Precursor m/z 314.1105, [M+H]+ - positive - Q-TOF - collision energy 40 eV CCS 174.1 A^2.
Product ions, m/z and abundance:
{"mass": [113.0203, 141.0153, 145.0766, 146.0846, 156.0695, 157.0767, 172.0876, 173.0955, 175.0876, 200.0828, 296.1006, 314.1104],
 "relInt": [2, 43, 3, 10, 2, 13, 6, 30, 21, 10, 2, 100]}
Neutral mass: 313.1027
What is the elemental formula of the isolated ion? C17H14F2N3O+
Which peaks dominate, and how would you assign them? 200.0828 C11H10N3O+; 145.0766 C9H9N2+; 141.0153 C7H3F2O+
Fragment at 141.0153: C7H3F2O+
The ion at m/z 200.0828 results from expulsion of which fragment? C6H4F2
What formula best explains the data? C17H13F2N3O
What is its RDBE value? 12
Which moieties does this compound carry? amide, benzene ring, imidazole, aryl fluoride
What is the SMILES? Cn1ccnc1-c1cccc(NC(=O)c2ccc(F)cc2F)c1
Name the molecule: 2,4-difluoro-N-[3-(1-methyl-1H-imidazol-2-yl)phenyl]benzamide
